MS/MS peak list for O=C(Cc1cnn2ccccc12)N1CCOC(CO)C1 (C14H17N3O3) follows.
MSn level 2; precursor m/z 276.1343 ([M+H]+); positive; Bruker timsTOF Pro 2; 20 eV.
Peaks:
m=118.0868 i=19 (C5H12NO2+)
m=131.0610 i=92 (C8H7N2+)
m=159.0560 i=16 (C9H7N2O+)
m=276.1347 i=100 (C14H18N3O3+)
Ion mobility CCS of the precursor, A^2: 166.6
